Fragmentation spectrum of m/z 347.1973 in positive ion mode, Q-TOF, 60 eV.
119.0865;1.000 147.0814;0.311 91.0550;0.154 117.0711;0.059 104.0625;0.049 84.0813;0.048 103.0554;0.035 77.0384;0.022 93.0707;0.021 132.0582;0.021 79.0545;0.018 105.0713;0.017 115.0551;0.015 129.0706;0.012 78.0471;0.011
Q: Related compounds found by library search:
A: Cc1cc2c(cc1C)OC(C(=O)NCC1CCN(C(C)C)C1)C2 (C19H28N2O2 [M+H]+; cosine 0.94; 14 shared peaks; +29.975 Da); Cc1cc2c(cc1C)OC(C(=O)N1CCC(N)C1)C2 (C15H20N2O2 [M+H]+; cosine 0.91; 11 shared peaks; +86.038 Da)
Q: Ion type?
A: [M+H]+
Q: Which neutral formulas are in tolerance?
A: C19H26N2O4 (+2.2 ppm), C17H31FN2S2 (-3.6 ppm), C10H25F3N8S (+7.3 ppm); 39 CHNOPSFCl formulas within 10 ppm
Q: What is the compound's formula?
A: C19H26N2O4
Q: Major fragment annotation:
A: 147.0814 C10H11O+; 119.0865 C9H11+; 117.0711 C9H9+; 104.0625 C8H8+; 91.0550 C7H7+
Q: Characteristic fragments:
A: 91.0550 = benzyl/tropylium; 84.0813 = tetrahydropyridinium (piperidine type); 77.0384 = phenyl
Q: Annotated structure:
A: Cc1cc2c(cc1C)C(C(=O)N1CCC(N(C)CC(=O)O)CC1)CO2
